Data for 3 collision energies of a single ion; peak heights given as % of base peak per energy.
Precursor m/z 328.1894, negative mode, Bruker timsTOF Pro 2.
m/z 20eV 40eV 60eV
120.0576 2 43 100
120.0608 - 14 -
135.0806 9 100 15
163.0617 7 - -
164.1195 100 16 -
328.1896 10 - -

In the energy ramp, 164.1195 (C9H14N3-) starts as the base peak and 120.0576 (C6H6N3-) ends as it.
ADDUCT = [M-H]-
FRAGMENTS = 164.1195 C9H14N3-, 120.0576 C6H6N3-
FORMULA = C16H23N7O
SMILES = c1nnc(CNC(=O)Nc2ccc(N(CC)CC)nc2)n1C1CC1
NAME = 3-[(4-cyclopropyl-4H-1,2,4-triazol-3-yl)methyl]-1-[6-(diethylamino)pyridin-3-yl]urea
